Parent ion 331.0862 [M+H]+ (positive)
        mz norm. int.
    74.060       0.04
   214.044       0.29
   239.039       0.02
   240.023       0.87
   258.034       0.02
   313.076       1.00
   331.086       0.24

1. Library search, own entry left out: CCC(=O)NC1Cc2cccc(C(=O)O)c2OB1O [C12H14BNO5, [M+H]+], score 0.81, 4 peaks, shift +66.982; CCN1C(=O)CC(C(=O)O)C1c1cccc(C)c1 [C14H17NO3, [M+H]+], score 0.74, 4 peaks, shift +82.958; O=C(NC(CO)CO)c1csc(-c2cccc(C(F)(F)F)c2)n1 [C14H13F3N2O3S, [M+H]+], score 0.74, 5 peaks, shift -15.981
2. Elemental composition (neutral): C15H14N4O3S
3. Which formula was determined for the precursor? C15H15N4O3S+
4. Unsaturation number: 11
5. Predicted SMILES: O=C(NC(CO)CO)c1nccnc1-c1nc2ccccc2s1
6. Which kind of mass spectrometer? Orbitrap ID-X
7. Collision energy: NCE 20%
